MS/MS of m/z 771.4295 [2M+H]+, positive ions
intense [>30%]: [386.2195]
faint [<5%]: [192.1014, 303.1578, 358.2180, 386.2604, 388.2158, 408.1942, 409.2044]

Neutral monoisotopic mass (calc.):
385.2114
Neutral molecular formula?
C20H27N5O3
Q: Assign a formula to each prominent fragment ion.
386.2195 C20H28N5O3+
In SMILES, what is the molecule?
COc1cc2c(cc1OC)CN(C(=O)c1nnn(C3CCNCC3)c1C)CC2
Compound:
6,7-dimethoxy-2-[5-methyl-1-(piperidin-4-yl)-1H-1,2,3-triazole-4-carbonyl]-1,2,3,4-tetrahydroisoquinoline
Instrument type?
Bruker timsTOF Pro 2
Which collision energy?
20 eV
Collision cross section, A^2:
275.2
